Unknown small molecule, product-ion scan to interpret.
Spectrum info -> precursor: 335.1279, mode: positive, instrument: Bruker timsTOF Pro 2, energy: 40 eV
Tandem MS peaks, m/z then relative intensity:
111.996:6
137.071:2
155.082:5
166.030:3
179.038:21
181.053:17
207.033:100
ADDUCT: [M+H]+
NEUTRAL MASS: 334.1197
PRECURSOR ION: C16H20ClN4O2+
FRAGMENTS: 207.033 C10H8ClN2O+; 181.053 C9H10ClN2+; 179.038 C9H8ClN2+
FORMULA: C16H19ClN4O2
RDBE: 9
GROUPS: amide; lactam; pyridine; imidazole; aryl chloride
SMILES: CCc1nc2ccc(Cl)cn2c1C(=O)NCC1CCCC(=O)N1
